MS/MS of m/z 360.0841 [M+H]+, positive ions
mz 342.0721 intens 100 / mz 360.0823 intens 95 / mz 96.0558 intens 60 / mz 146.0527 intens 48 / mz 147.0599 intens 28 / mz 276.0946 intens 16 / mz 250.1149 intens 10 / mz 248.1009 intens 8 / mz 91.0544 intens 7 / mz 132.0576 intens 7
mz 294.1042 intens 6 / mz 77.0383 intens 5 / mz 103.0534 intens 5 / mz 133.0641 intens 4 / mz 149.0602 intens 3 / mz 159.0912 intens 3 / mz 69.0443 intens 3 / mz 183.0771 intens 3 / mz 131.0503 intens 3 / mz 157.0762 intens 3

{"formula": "C14H15F2N3O4S", "fragments": "342.0721 C14H14F2N3O3S+; 146.0527 C5H6F2N3+; 96.0558 C4H6N3+; 91.0544 C7H7+; 77.0383 C6H5+", "neutral_losses": "H2O (water) to 342.0721", "smiles": "CCc1ccc(S(=O)(=O)Nc2ccn(CC(F)F)n2)cc1C(=O)O", "instrument": "Bruker timsTOF Pro 2", "collision_energy": "20/40/60 eV combined", "ccs": "178.5"}
